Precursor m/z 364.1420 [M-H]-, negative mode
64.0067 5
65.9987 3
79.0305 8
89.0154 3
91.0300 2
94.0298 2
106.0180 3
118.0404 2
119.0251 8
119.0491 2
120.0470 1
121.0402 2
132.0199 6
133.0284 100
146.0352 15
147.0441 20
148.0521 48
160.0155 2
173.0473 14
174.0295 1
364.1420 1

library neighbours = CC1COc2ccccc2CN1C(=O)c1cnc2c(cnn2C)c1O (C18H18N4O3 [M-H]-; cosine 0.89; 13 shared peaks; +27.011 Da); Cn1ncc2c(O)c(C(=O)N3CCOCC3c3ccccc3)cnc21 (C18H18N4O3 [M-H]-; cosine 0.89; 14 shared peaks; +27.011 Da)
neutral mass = 365.1488
formula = C19H19N5O3
smiles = Cn1ncc2c(O)c(C(=O)NCc3cccc(N4CCCC4=O)c3)cnc21
instrument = Bruker timsTOF Pro 2
collision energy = 60 eV
ccs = 189.2
